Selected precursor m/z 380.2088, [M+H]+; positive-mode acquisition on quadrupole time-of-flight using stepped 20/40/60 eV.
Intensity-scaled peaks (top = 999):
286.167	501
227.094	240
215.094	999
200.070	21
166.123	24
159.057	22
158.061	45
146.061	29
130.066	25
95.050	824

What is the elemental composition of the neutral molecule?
C21H25N5O2
Propose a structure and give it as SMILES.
Cc1ccc2c(c1)c(=O)n(C)c1nnc(CN(Cc3ccc(C)o3)C(C)C)n21
